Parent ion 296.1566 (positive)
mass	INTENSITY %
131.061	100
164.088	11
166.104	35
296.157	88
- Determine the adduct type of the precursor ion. [M+H]+
- Possible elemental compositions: C15H19F2N3O (-1.0 ppm), C18H18FN3 (+2.9 ppm), C12H20F3N3O2 (-4.9 ppm); 19 CHNOPSFCl formulas within 10 ppm
- What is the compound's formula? C18H18FN3
- What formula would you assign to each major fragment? 166.104 C10H13FN+; 164.088 C10H11FN+; 131.061 C8H7N2+
- Name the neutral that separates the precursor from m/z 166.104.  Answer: C8H6N2
- Please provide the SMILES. Fc1ccccc1C1CCN(Cc2ccc3cn[nH]c3c2)C1
- What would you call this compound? 6-{[3-(2-fluorophenyl)pyrrolidin-1-yl]methyl}-1H-indazole
- MS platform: Bruker timsTOF Pro 2
- Which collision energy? 20 eV
- CCS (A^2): 173.8
